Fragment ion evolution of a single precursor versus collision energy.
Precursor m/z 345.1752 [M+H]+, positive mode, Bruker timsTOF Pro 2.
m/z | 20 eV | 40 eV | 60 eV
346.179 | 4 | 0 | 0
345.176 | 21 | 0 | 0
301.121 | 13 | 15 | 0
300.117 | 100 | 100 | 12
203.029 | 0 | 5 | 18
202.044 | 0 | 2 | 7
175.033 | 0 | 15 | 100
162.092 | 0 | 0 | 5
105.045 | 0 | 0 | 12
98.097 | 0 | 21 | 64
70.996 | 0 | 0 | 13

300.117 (C16H18N3OS+) rules the low-energy spectrum, and 175.033 (C9H7N2S+) rules the high-energy one.
Which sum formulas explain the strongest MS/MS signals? 300.117 C16H18N3OS+, 203.029 C10H7N2OS+, 175.033 C9H7N2S+, 98.097 C6H12N+. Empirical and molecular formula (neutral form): C18H24N4OS. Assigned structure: CN(C)CC1CCCCN1C(=O)Cc1csc(-c2cccnc2)n1. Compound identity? 1-{2-[(dimethylamino)methyl]piperidin-1-yl}-2-[2-(pyridin-3-yl)-1,3-thiazol-4-yl]ethan-1-one.
